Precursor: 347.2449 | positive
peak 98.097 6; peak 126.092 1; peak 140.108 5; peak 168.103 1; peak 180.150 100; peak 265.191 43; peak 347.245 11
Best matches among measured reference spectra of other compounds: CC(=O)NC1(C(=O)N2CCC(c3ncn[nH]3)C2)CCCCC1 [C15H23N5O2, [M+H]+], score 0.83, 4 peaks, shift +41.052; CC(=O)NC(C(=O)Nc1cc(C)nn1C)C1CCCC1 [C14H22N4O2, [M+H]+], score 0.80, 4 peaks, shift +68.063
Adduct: [M+H]+
Formula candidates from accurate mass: C19H30N4O2 (+2.2 ppm), C9H28F2N10O2 (+3.3 ppm), C16H31F5N2 (-9.0 ppm), C17H29F3N4 (+9.2 ppm), C19H35FO2S (+9.9 ppm); 18 CHNOPSFCl formulas within 10 ppm
Identify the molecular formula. C19H30N4O2
Molecular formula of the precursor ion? C19H31N4O2+
Which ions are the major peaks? 265.191 C15H25N2O2+, 180.150 C10H18N3+, 140.108 C8H14NO+, 98.097 C6H12N+
Substructure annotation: amide, piperidine, pyrazole
What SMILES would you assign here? C(C)(=O)NC(C(=O)N1CCCCC1Cn1cc(C)cn1)C1CCCC1
Instrument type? Bruker timsTOF Pro 2
Which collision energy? 20 eV
CCS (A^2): 183.7
